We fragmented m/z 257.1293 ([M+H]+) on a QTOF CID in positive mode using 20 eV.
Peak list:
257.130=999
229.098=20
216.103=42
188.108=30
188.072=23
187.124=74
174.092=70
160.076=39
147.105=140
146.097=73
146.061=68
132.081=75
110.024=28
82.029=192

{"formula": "C15H16N2O2", "smiles": "Cc1ccc2c(c1)CCCN2C(=O)c1cc(C)no1"}
